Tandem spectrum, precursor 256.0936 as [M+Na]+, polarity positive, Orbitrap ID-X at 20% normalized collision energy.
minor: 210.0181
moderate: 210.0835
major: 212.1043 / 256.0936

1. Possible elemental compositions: C8H16ClN5O (+0.2 ppm), C8H15F4NO2 (+2.1 ppm), C11H17F2NS (-2.6 ppm), C6H12FN7O2 (+3.1 ppm), C13H15NO3 (-3.5 ppm); 6 CHNOPSFCl formulas within 5 ppm
2. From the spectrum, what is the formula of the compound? C13H15NO3
3. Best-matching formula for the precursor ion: C13H15NNaO3+
4. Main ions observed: 212.1043 C12H15NNaO+
5. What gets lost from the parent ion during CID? CO2 (carbon dioxide) to 212.1043
6. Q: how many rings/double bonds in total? 7
7. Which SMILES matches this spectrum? CN1CCC(Cc2ccccc2)(C(=O)O)C1=O
